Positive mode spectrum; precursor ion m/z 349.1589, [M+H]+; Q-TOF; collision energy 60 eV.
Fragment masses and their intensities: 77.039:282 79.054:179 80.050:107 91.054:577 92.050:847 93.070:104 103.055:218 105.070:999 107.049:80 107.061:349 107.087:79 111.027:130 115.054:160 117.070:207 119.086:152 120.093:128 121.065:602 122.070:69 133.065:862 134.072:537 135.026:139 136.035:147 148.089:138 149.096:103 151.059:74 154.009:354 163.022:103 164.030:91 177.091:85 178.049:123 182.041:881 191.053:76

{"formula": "C18H24N2O3S", "smiles": "CCOc1ccc(C(C)(C)C)cc1S(=O)(=O)NCc1ccccn1"}
